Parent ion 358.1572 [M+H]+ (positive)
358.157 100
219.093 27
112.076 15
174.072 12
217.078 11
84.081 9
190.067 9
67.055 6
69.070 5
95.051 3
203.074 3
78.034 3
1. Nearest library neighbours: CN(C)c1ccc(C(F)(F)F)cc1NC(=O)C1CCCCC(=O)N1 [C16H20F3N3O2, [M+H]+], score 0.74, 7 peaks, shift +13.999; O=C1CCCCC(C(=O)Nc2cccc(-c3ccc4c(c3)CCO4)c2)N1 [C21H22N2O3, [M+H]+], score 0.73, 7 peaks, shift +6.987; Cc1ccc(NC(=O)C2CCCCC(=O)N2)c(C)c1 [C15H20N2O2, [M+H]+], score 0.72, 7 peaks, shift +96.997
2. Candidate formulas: C19H20FN3O3 (+3.0 ppm), C9H18F3N9O3 (+4.1 ppm), C13H21FN7O2P (+5.8 ppm), C16H22ClF2N5 (-9.1 ppm); 67 CHNOPSFCl formulas within 10 ppm
3. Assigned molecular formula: C19H20FN3O3
4. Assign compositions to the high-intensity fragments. 219.093 C12H12FN2O+; 174.072 C11H9FN+; 112.076 C6H10NO+
5. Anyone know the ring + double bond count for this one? 11
6. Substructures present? amide; lactam; benzene ring; pyridine; aryl fluoride
7. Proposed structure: N1C(=O)CCCCC1C(=O)NCc1ccnc(Oc2ccc(F)cc2)c1
8. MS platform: Bruker timsTOF Pro 2
9. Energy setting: 20/40/60 eV combined
10. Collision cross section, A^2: 184.5
